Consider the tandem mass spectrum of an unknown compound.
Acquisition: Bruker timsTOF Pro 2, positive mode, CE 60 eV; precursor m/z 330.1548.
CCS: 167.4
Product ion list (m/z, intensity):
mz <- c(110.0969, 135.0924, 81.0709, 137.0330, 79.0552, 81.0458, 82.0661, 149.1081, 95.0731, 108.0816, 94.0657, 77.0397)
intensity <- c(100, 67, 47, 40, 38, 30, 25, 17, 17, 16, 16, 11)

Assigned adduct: [M+H]+. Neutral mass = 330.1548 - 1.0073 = 329.1475 Da.
Filtering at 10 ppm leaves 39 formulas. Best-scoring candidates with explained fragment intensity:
C14H18F3N5O +3.6 ppm, 100%
C16H19N5O3 -3.8 ppm, 100%
C12H23N7S2 +5.7 ppm, 100%
Peak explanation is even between C14H18F3N5O and C16H19N5O3. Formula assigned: C14H18F3N5O (+3.6 ppm, RDBE 7).
Annotated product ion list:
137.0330 C4H4F3N2+, loss of C10H15N3O
110.0969 C7H12N+, loss of C7H7F3N4O
94.0657 C6H8N+, loss of C8H11F3N4O
82.0661 C5H8N+, loss of C9H11F3N4O
81.0709 C6H9+, loss of C8H10F3N5O
Pieces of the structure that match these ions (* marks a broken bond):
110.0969 *CC1CCN(C*)CC1
82.0661 *C1CCN(*)CC1
Identified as FC(F)(F)Cc1noc(CN2CCC(Cn3cccn3)CC2)n1 (molecular formula C14H18F3N5O).
